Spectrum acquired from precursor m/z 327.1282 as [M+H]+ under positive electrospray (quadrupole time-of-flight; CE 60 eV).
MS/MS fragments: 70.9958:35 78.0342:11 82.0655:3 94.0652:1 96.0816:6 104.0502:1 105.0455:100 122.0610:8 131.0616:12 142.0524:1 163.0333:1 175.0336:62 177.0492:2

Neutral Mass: 326.1201
Precursor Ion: C17H19N4OS+
Formula: C17H18N4OS
Rdbe: 11
Smiles: C1CN(Cc2csc(-c3ccccn3)n2)CCC1c1ncco1
